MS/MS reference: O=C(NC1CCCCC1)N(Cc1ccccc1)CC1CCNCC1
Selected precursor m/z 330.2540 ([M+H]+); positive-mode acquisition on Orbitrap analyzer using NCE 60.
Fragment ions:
98.096 100 (C6H12N+)
91.054 44 (C7H7+)
83.085 3 (C6H11+)
55.054 2 (C4H7+)
